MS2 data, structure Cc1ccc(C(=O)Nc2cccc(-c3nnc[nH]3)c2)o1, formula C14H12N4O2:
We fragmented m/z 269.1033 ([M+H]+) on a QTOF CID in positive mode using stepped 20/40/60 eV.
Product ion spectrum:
m/z (Th)     int
=========================
83.049       7
90.034       4
109.029      93
117.045      4
132.056      3
144.056      9
159.067      6
187.062      15
269.104      100
